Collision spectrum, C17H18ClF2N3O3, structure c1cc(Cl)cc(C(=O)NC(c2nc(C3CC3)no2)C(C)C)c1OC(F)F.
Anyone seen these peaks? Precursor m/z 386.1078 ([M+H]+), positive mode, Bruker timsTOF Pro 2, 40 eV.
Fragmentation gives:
strong (>30%): 156.9858 204.9871
medium (5-30%): 128.9909 154.9903 165.1030
weak (<5%): 256.0546
Ion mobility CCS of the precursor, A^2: 186.0
